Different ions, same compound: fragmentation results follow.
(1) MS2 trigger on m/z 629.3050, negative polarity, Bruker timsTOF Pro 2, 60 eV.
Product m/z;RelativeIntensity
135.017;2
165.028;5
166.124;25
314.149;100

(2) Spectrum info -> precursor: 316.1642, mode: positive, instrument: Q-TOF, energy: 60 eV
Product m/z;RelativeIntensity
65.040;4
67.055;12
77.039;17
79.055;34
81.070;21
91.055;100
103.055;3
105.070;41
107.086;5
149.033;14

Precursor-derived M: 315.1561 from 629.3050 as [2M-H]-; 315.1569 from 316.1642 as [M+H]+.
Formula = C15H20F3N3O
Fragments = from the [M+H]+ precursor, 149.033 C5H4F3N2+; 105.070 C8H9+; 91.055 C7H7+; 81.070 C6H9+; 79.055 C6H7+
Smiles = O=C(NCc1ncc(C(F)(F)F)[nH]1)C1CC1C1CCCCC1
Name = 2-cyclohexyl-N-{[4-(trifluoromethyl)-1H-imidazol-2-yl]methyl}cyclopropane-1-carboxamide
